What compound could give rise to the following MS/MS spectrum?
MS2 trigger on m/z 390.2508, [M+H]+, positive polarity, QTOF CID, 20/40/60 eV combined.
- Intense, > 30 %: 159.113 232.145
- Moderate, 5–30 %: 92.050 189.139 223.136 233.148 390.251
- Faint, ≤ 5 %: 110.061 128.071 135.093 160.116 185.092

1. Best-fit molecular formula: C20H31N5O3
2. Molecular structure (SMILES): CNC(=O)CC1CN(C(=O)NCC2CCN(Cc3ccncc3)CC2)CC1O
